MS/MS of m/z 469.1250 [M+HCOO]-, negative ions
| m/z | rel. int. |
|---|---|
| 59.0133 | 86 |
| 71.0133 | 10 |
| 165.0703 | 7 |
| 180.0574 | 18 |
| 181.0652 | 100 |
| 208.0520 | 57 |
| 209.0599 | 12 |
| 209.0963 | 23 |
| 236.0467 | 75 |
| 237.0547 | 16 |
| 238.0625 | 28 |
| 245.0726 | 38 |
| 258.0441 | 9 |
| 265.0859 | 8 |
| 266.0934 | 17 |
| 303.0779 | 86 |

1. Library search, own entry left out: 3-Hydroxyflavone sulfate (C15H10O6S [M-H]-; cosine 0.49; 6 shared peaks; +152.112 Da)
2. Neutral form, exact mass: 424.1289
3. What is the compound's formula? C21H25ClO7
4. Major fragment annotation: 303.0779 C17H16ClO3-, 245.0726 C15H14ClO-, 208.0520 C14H8O2-, 181.0652 C13H9O-, 59.0133 C2H3O2-
5. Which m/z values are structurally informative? 59.0133 = acetate or sugar cross-ring ion
6. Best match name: Dapagliflozin impurity
7. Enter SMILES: CCOc1ccc(Cc2cc(C3(O)OC(CO)C(O)C(O)C3O)ccc2Cl)cc1
8. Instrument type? Orbitrap ID-X
9. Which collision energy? NCE 60%
